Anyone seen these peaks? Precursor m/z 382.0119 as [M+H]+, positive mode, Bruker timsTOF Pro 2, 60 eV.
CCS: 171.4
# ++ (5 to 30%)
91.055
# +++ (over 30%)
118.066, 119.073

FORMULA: C16H16BrNO3S
SMILES: CCOc1ccc(Br)cc1S(=O)(=O)N1CCc2ccccc21
